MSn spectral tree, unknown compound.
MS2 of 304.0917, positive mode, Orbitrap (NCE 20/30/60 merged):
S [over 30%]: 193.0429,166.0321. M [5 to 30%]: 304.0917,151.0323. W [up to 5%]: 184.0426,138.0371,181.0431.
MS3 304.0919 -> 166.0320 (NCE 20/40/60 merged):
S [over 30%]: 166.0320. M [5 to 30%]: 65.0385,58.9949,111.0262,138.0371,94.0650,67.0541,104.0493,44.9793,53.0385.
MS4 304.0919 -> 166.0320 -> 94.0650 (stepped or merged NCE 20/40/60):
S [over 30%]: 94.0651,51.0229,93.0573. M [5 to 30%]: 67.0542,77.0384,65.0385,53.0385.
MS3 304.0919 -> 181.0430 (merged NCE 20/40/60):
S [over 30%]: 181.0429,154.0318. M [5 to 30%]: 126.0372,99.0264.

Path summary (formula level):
C15H15FN3OS+ -(C7H6FN)-> C8H9N2OS+
Anyone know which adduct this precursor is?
[M+H]+
Based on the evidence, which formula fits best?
C15H14FN3OS
Connectivity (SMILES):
Cc1sc2nc(CNc3ccc(F)cc3)[nH]c(=O)c2c1C
